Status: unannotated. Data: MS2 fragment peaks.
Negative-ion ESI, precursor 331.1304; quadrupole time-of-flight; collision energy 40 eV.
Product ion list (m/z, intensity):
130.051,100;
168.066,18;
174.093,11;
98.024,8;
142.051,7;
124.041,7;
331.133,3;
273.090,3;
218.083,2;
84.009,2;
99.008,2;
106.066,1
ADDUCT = [M-H]-
FORMULA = C17H20N2O5
SMILES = Cc1ccc(N2CC(C(=O)N3CCOC(C(=O)O)C3)CC2=O)cc1
NAME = 4-[1-(4-methylphenyl)-5-oxopyrrolidine-3-carbonyl]morpholine-2-carboxylic acid
